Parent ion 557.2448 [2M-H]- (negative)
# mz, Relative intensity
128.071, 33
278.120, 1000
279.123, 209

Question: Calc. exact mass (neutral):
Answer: 279.1271
Question: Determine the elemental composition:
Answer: C15H18FNO3
Question: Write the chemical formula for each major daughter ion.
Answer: 128.071 C6H10NO2-
Question: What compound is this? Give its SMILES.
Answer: c1cccc(C(C)C(=O)N2CCCCC2C(=O)O)c1F
Question: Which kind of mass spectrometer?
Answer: Bruker timsTOF Pro 2
Question: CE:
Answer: 20 eV
Question: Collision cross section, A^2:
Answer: 225.6
